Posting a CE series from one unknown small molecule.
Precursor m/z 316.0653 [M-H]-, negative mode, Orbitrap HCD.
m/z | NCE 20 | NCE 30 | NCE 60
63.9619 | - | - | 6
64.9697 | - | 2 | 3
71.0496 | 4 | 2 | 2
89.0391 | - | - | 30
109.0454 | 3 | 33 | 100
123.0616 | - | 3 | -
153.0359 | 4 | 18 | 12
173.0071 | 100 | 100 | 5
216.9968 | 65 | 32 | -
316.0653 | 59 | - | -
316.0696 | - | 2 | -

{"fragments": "153.0359 C8H6FO2-, 109.0454 C7H6F-, 89.0391 C7H5-", "formula": "C13H16FNO5S", "smiles": "CCC1(O)CN(S(=O)(=O)c2cc(C(=O)O)cc(F)c2C)C1"}
